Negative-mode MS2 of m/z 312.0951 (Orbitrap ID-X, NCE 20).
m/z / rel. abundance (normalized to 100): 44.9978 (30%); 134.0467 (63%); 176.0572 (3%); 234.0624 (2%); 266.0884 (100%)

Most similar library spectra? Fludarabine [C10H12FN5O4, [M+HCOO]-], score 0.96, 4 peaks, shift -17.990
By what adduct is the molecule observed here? [M+HCOO]-
Possible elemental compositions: C10H13N5O4 (+0.5 ppm), C8H15F2N5OS (+1.3 ppm), C10H21NO3S2 (+2.3 ppm), C7H14FN5O5 (-3.7 ppm), C12H20Cl2FN (+4.5 ppm); 7 CHNOPSFCl formulas within 5 ppm
Composition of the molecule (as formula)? C10H13N5O4
Key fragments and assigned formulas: 266.0884 C10H12N5O4-; 134.0467 C5H4N5-
Identify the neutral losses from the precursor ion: CH2O2 (formic acid from the adduct) to 266.0884
Biosynthetic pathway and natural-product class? Carbohydrates > Nucleosides > Purine nucleos(t)ides
Connectivity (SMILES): Nc1ncnc2c1ncn2C1OC(CO)C(O)C1O
Biological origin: Crocus sativus, Ophiocordyceps sinensis, Panax ginseng, Isatis tinctoria and others
